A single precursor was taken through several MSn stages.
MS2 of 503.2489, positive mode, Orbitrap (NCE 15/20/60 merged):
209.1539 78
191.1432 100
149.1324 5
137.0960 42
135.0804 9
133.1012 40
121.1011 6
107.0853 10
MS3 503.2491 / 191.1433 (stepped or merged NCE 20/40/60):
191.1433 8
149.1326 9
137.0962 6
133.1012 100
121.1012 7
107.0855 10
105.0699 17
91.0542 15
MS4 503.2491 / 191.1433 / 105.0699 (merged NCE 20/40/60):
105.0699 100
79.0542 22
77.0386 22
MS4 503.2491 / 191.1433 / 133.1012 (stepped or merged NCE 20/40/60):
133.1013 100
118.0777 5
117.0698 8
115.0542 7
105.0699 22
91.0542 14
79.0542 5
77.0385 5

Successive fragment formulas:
C24H39O11+, minus C11H20O10 gives C13H19O+, minus C5H10O gives C8H9+
C24H39O11+, minus C11H20O10 gives C13H19O+, minus C3H6O gives C10H13+
{"adduct": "[M+H]+", "formula": "C24H38O11", "class": "Lipids and lipid-like molecules > Fatty Acyls > Fatty acyl glycosides", "smiles": "CC1=CC(=O)CC(C)(C)C1C=CC(C)OC1OC(CO)C(O)C(O)C1OC1OCC(O)(CO)C1O", "name": "Salvionoside B", "main_family": "Fabaceae"}
